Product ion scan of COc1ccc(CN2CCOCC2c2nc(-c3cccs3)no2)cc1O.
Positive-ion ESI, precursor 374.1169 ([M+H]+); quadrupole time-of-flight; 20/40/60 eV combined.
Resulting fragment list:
94.042:7 122.037:12[C5H4N3O+] 137.060:100[C8H9O2+] 222.113:8[C12H16NO3+]
CCS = 188.7
